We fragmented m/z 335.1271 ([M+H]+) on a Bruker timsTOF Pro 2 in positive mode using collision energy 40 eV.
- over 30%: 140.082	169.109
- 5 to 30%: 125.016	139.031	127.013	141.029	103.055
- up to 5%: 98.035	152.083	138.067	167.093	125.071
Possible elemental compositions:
C16H19ClN4O2 (+0.5 ppm), C22H19FS (+2.0 ppm), C13H25ClF2O3S (+5.2 ppm), C8H24Cl2N8S (-7.0 ppm); 77 CHNOPSFCl formulas within 10 ppm
Molecular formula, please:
C16H19ClN4O2
Top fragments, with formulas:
169.109 C7H13N4O+; 140.082 C6H10N3O+; 125.016 C7H6Cl+
What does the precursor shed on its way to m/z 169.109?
C9H7ClO
Compute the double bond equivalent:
9
Notes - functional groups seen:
amide; benzene ring; piperidine; aryl chloride
Structural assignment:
N1(C(=O)CCc2ccc(Cl)cc2)CCCC(c2nc(=O)[nH][nH]2)C1
